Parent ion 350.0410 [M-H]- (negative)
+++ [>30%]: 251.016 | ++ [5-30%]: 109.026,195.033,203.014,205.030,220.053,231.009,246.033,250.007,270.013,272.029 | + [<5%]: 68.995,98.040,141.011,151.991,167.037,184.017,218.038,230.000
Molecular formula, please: C14H13ClF3NO4. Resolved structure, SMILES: COc1cc(C(=O)N2CCC(C(=O)O)(C(F)(F)F)C2)ccc1Cl. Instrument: Bruker timsTOF Pro 2. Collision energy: 40 eV. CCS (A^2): 170.3.
